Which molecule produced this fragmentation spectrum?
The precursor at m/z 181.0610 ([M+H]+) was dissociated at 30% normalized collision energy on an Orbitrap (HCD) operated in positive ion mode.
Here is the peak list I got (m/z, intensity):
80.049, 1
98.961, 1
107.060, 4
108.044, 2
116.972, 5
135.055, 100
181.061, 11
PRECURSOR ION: C8H9N2O3+
FORMULA: C8H8N2O3
SMILES: O=C(O)CNC(=O)c1cccnc1
NAME: Nicotinuric acid
